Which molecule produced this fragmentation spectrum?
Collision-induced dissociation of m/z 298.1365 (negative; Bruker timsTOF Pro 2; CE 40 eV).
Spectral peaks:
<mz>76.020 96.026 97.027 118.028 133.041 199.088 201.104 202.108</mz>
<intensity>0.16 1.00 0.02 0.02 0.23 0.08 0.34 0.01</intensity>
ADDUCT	[M-H]-
FRAGMENTS	201.104 C12H13N2O-, 133.041 C7H5N2O-, 96.026 C5H3FN-
FORMULA	C17H18FN3O
SMILES	O=C(Nc1cccc(NC2CCCC2)c1)c1ccncc1F
